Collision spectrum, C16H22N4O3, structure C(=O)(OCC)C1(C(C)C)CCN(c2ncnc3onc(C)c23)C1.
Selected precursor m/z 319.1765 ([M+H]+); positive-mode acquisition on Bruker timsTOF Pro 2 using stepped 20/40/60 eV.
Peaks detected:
95.0861 3
107.0246 6
136.0513 3
145.0503 3
163.0623 13
172.0520 6
174.0669 6
177.0780 4
187.0746 7
201.0810 3
203.0856 10
245.1405 41
246.1388 6
273.1354 6
291.1458 7
319.1775 100
